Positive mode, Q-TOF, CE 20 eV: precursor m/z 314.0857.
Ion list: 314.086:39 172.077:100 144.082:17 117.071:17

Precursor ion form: [M+H]+. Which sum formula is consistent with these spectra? C17H15NO3S. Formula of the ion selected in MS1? C17H16NO3S+. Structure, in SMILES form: Cc1ccc(-c2nc(CS(=O)(=O)c3ccccc3)co2)cc1. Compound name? 4-[(benzenesulfonyl)methyl]-2-(4-methylphenyl)-1,3-oxazole.
